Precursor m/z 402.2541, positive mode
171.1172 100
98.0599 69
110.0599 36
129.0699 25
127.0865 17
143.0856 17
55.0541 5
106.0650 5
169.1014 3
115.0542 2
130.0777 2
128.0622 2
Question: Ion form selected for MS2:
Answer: [M+H]+
Question: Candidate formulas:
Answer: C26H31N3O (+0.3 ppm), C23H32FN3O2 (-2.6 ppm), C25H36ClNO (-4.3 ppm); 24 CHNOPSFCl formulas within 5 ppm
Question: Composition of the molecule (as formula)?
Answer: C26H31N3O
Question: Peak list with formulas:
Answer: 171.1172 C13H15+, 110.0599 C6H8NO+, 98.0599 C5H8NO+
Question: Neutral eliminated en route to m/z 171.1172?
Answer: C13H17N3O
Question: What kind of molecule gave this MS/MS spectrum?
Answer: Organoheterocyclic compounds > Azolidines > Imidazolidines
Question: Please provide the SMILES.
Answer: O=C1NCN(c2ccccc2)C12CCN(C1CCC3CCCc4cccc1c43)CC2
Question: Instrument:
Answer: Orbitrap ID-X
Question: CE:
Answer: NCE 60%
